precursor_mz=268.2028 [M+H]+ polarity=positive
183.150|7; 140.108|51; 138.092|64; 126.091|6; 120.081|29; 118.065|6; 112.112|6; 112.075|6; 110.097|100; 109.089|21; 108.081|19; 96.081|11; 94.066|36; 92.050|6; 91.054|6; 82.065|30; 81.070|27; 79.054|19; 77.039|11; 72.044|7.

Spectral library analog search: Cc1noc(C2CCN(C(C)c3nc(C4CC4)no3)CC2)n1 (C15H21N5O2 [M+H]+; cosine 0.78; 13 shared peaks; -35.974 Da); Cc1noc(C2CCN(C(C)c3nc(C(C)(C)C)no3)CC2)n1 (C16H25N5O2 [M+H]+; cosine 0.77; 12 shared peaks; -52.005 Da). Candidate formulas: C7H25N9S (+0.6 ppm), C11H26FN3O3 (-1.1 ppm), C14H25N3O2 (+3.2 ppm), C7H22FN9O (+8.9 ppm); 5 CHNOPSFCl formulas within 10 ppm. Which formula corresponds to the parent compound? C14H25N3O2. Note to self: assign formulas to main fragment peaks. 140.108 C8H14NO+; 138.092 C8H12NO+; 110.097 C7H12N+. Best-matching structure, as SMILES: C(=C)CNC(=O)C(C)N1CCC(C(=O)NCC)CC1. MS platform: Bruker timsTOF Pro 2. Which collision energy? 60 eV.
